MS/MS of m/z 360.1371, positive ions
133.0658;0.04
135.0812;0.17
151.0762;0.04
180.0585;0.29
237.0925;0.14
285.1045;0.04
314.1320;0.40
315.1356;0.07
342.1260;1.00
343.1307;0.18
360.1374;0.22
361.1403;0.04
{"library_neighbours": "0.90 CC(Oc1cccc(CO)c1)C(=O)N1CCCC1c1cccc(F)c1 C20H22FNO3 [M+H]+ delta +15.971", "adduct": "[M+H]+", "formula": "C20H22ClNO3", "neutral_losses": "H2O (water) to 342.1260", "smiles": "CC(Oc1cccc(CO)c1)C(=O)N1CC(Cc2ccccc2Cl)C1", "name": "1-{3-[(2-chlorophenyl)methyl]azetidin-1-yl}-2-[3-(hydroxymethyl)phenoxy]propan-1-one", "instrument": "Bruker timsTOF Pro 2", "collision_energy": "20 eV", "ccs": "187.5"}
